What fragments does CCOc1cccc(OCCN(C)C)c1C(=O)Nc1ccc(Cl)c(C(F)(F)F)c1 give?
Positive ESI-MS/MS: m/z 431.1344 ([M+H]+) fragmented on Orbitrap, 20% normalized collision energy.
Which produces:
72.081	100
236.129	11
431.135	5
74.060	4
